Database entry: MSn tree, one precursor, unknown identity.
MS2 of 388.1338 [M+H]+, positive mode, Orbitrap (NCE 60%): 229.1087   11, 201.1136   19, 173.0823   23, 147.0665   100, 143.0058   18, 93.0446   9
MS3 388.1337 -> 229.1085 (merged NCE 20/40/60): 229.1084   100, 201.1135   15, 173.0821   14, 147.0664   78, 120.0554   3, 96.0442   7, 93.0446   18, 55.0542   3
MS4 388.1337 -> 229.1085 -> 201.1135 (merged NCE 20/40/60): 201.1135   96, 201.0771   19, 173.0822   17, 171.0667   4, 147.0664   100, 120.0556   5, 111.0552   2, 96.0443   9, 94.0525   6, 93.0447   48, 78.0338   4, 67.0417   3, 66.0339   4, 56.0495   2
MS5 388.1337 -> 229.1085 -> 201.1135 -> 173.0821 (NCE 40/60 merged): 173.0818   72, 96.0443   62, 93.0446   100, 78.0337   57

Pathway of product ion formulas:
C19H20ClFN5O+ -(C7H7ClFN)-> C12H13N4O+ -(CO)-> C11H13N4+ -(C2H4)-> C9H9N4+
1. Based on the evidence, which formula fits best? C19H19ClFN5O
2. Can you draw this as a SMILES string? O=C(NCc1ccc(F)c(Cl)c1)C1CCN(c2nnc3ccccn23)CC1
3. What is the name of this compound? N-[(3-CHLORO-4-FLUOROPHENYL)METHYL]-1-{[1,2,4]TRIAZOLO[4,3-A]PYRIDIN-3-YL}PIPERIDINE-4-CARBOXAMIDE
